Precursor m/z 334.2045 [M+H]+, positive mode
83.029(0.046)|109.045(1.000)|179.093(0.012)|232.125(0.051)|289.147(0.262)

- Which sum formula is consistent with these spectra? C17H24FN5O
- Which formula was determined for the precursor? C17H25FN5O+
- Major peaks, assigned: 289.147 C15H18FN4O+; 232.125 C13H15FN3+; 109.045 C7H6F+
- So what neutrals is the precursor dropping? C2H7N (dimethylamine or ethylamine) to 289.147
- Double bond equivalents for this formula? 8
- Which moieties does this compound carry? tertiary amine, urea, benzene ring, pyrazole, aryl fluoride
- Assigned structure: CN(Cc1ccc(F)cc1)C(=O)NCC(c1cnn(C)c1)N(C)C
- Library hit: 3-[2-(dimethylamino)-2-(1-methyl-1H-pyrazol-4-yl)ethyl]-1-[(4-fluorophenyl)methyl]-1-methylurea
- Which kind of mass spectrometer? Bruker timsTOF Pro 2
- Which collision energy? stepped 20/40/60 eV
- CCS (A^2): 182.2
